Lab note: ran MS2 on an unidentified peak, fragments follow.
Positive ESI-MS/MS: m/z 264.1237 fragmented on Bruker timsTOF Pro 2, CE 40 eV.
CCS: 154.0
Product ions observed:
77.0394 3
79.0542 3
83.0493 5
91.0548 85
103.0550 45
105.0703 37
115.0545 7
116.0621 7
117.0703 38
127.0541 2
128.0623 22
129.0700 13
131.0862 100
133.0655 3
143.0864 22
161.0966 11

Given [M+H]+, one obtains M = 264.1237 - 1.0073 = 263.1164 Da.
Mass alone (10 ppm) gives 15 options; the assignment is C14H17NO4, error +2.5 ppm, RDBE 7.
With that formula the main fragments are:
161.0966 C11H13O+, loss of C3H5NO3
143.0864 C11H11+, loss of C3H7NO4
131.0862 C10H11+, loss of C4H7NO4
129.0700 C10H9+, loss of C4H9NO4
128.0623 C10H8+, loss of C4H10NO4
117.0703 C9H9+, loss of C5H9NO4
105.0703 C8H9+, loss of C6H9NO4
103.0550 C8H7+, loss of C6H11NO4
91.0548 C7H7+, loss of C7H11NO4
Here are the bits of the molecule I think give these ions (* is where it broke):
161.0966 *C1(c2ccccc2)CCOCC1
All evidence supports C14H17NO4 with the connectivity O=C(O)CNC(=O)C1(c2ccccc2)CCOCC1.
